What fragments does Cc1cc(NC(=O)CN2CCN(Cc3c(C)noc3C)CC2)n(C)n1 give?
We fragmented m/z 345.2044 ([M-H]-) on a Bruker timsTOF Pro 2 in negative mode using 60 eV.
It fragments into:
236.152|25 C11H18N5O-
234.136|3 C11H16N5O-
179.094|13 C8H11N4O-
150.068|41 C7H8N3O-
138.067|3 C6H8N3O-
122.035|5 C5H4N3O-
110.073|100 C5H8N3-
108.057|47 C5H6N3-
95.049|50 C6H7O-
CCS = 191.7
